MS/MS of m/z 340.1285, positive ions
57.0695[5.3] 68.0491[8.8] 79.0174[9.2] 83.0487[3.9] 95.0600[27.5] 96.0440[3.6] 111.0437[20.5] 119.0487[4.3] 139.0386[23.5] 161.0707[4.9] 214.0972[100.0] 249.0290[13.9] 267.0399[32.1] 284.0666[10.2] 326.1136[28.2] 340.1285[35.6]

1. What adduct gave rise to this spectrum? [M+H]+
2. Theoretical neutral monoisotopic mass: 339.1219
3. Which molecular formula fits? C18H17N3O4
4. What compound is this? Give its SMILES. c1ccccc1-n1c(C2CC2)nn(Cc2ccc(C(=O)OC)o2)c1=O
5. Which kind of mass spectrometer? Orbitrap ID-X
6. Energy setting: merged NCE 20/30/45/60
